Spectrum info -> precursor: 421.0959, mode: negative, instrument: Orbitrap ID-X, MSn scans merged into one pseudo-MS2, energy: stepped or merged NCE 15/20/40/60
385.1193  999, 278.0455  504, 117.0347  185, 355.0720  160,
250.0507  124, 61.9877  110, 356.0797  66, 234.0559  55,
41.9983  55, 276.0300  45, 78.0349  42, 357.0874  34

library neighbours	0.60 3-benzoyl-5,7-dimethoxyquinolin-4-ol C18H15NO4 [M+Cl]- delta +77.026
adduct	[M+Cl]-
formula	C23H18N2O4
precursor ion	C23H18ClN2O4-
class	Phenylpropanoids and polyketides > Flavonoids
smiles	CCOc1ccccc1-c1cc(=O)c2ccc(NC(=O)c3ccncc3)cc2o1
